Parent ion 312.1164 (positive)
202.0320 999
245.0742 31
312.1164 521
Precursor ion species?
[M+H]+
Anyone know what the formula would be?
C17H17N3OS
Which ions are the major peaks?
245.0742 C13H13N2OS+, 202.0320 C11H8NOS+
List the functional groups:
amide; benzene ring; thiazole
Which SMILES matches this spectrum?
Cc1nc(-c2ccccc2)c(C(=O)NCCn2cccc2)s1
Instrument:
Orbitrap ID-X
Energy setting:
20% (normalized)
